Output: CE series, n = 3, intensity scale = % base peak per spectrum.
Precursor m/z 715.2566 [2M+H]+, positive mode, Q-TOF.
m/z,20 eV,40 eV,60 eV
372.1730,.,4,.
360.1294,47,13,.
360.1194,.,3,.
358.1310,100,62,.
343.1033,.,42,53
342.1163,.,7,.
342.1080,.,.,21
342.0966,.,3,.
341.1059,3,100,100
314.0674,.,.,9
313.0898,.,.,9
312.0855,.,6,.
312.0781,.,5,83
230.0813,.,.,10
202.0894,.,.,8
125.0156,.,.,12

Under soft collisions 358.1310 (C19H21ClN3O2+) leads; under hard collisions 341.1059 (C19H18ClN2O2+) leads.
FRAGMENTS: 358.1310 C19H21ClN3O2+, 341.1059 C19H18ClN2O2+, 125.0156 C7H6Cl+
FORMULA: C19H20ClN3O2
SMILES: NCc1cccc(NC(=O)C2CC(=O)N(Cc3ccccc3Cl)C2)c1
